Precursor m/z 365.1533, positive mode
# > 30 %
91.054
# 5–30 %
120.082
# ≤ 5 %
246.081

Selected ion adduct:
[M+H]+
Neutral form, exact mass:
364.1457
Which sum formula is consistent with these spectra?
C18H24N2O4S
Rings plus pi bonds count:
8
Structure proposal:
CC1CCS(=O)(=O)CCN1C(=O)C1CC(=O)N(Cc2ccccc2)C1
Instrument:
Bruker timsTOF Pro 2
Collision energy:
40 eV
CCS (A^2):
182.9
